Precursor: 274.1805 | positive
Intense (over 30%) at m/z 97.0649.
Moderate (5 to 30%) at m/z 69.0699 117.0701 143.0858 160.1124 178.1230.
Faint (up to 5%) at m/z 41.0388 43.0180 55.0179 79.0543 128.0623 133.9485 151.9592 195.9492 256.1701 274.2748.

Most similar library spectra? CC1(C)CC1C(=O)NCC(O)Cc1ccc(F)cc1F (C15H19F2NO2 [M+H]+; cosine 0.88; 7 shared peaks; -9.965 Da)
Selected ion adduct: [M+H]+
Molecular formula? C17H23NO2
Annotated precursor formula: C17H24NO2+
Key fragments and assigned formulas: 256.1701 C17H22NO+, 178.1230 C11H16NO+, 160.1124 C11H14N+, 143.0858 C11H11+, 117.0701 C9H9+, 97.0649 C6H9O+, 69.0699 C5H9+
Annotated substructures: amide, benzene ring
Please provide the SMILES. CC1(C)CC1C(=O)NCC1CCC(c2ccccc2)O1
MS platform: Orbitrap ID-X
CE: 30% (normalized)
